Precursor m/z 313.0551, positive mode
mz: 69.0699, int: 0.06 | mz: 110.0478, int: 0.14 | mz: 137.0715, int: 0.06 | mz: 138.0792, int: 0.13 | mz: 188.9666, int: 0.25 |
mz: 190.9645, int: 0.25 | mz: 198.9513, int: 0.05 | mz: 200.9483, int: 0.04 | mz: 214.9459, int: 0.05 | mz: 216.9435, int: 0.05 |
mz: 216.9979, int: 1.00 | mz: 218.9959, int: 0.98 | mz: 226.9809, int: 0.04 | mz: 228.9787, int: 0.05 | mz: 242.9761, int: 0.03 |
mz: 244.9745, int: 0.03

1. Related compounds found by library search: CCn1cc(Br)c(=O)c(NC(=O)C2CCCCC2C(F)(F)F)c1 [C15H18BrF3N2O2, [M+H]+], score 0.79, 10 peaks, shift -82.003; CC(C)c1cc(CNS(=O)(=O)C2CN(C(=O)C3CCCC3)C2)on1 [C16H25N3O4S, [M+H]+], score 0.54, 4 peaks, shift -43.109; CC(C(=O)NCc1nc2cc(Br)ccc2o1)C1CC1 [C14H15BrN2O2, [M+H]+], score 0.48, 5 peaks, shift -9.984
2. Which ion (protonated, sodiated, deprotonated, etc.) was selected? [M+H]+
3. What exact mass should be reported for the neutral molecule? 312.0473
4. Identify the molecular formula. C13H17BrN2O2
5. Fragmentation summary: 216.9979 C7H10BrN2O+; 188.9666 C5H6BrN2O+; 138.0792 C7H10N2O+
6. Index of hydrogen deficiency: 6
7. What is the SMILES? CCn1cc(Br)c(=O)c(NC(=O)C(C)C2CC2)c1
8. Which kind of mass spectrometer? Bruker timsTOF Pro 2
9. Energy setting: 40 eV
10. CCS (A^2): 163.7
